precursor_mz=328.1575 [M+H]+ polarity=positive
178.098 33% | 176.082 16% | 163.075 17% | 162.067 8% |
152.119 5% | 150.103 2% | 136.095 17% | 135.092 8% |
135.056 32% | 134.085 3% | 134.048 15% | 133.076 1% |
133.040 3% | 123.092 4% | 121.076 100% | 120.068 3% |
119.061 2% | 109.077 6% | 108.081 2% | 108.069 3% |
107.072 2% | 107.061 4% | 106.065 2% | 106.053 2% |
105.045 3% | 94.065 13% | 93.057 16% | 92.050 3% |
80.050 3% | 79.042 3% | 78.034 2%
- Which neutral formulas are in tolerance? C17H18FN5O (+2.1 ppm), C13H23F2NO6 (+2.7 ppm), C17H26FNS2 (+3.5 ppm); 35 CHNOPSFCl formulas within 10 ppm
- Which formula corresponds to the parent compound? C17H18FN5O
- Give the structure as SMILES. CN(C)c1ccc(CNC(=O)NCc2ccc(C#N)cc2F)cn1
- Any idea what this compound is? 1-[(4-cyano-2-fluorophenyl)methyl]-3-{[6-(dimethylamino)pyridin-3-yl]methyl}urea
- Instrument: Bruker timsTOF Pro 2
- CE: 60 eV
- Collision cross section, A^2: 168.7
